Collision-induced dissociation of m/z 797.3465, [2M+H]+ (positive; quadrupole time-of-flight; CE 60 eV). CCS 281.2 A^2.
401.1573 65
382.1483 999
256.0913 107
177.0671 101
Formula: C17H21F3N6O2
Precursor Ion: C34H43F6N12O4+
